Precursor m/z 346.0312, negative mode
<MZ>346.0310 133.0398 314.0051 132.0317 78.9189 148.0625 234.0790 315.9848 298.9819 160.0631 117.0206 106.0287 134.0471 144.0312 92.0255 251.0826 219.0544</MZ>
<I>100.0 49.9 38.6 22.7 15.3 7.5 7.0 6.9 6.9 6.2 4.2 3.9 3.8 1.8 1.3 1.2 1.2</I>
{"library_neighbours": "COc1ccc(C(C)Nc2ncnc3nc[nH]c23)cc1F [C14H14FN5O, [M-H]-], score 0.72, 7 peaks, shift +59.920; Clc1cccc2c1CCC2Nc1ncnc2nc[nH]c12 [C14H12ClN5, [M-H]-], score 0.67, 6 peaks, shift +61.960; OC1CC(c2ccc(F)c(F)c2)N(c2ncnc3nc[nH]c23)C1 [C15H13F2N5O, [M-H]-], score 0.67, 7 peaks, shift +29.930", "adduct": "[M-H]-", "neutral_mass": "347.0382", "formula": "C14H14BrN5O", "neutral_losses": "CH4O (methanol) to 314.0051", "smiles": "COc1cc(Br)ccc1C(C)Nc1ncnc2nc[nH]c12", "instrument": "Bruker timsTOF Pro 2", "collision_energy": "20/40/60 eV combined", "ccs": "174.1"}
